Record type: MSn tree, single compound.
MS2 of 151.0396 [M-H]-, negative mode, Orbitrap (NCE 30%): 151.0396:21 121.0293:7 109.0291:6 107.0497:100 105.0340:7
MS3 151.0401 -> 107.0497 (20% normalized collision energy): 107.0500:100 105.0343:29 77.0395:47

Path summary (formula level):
C8H7O3- -(CO2)-> C7H7O-
Provide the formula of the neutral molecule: C8H8O3
Is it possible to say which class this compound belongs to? Benzoic acids and derivatives
Which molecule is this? 2-(HYDROXYMETHYL)BENZOIC ACID
Output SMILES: O=C(O)c1ccccc1CO
